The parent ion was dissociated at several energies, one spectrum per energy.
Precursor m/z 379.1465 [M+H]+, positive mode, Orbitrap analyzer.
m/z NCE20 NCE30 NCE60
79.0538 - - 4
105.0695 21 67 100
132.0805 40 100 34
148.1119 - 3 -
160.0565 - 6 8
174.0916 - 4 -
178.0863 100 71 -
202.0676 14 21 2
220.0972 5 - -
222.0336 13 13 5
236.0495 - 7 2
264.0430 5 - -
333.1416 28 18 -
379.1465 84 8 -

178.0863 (C10H12NO2+) dominates at low energy and 105.0695 (C8H9+) at high energy.
Predicted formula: C19H20F2N2O4. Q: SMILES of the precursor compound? O=C(CC(NCCc1ccccc1)C(=O)O)Nc1ccc(OC(F)F)cc1.
